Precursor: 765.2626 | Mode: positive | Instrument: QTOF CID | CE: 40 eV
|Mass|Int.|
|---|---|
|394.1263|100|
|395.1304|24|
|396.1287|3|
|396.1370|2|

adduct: [2M+Na]+
neutral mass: 371.1369
formula: C20H21NO6
fragments: 394.1263 C20H21NNaO6+
